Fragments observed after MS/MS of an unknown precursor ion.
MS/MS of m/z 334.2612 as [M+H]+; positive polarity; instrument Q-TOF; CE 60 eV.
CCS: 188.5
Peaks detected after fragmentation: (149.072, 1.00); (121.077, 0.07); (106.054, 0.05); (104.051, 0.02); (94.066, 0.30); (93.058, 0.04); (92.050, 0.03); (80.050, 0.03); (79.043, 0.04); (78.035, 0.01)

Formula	C18H31N5O
Smiles	CN(C)c1ccc(C(=O)NCC(C)CN2CCN(CC)CC2)cn1
Name	6-(dimethylamino)-N-{2-[(4-ethylpiperazin-1-yl)methyl]propyl}pyridine-3-carboxamide
